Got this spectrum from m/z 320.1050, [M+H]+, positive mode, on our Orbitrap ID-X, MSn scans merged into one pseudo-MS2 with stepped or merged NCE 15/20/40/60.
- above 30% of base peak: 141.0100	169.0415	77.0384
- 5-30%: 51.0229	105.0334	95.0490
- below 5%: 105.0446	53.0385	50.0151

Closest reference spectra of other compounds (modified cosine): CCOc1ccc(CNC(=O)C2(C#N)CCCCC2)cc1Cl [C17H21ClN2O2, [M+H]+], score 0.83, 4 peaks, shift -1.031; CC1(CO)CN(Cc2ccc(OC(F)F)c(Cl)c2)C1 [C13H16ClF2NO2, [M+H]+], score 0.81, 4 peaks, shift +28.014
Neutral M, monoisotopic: 319.0975
Formula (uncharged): C17H18ClNO3
Q: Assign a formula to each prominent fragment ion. 169.0415 C9H10ClO+; 141.0100 C7H6ClO+; 77.0384 C6H5+
Do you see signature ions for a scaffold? 105.0334 = benzoyl; 77.0384 = phenyl
Enter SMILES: CCOc1ccc(CNCc2ccc(C(=O)O)cc2)cc1Cl
